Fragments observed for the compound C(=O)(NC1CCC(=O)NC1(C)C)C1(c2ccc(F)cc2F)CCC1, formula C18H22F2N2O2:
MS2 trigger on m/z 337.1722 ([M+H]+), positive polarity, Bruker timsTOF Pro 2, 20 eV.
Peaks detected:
strong (over 30%) | 126.0917	143.1185	167.0672	337.1728
medium (5 to 30%) | 125.1077	319.1619
weak (up to 5%) | 127.0756	139.0356	212.0892	320.1460
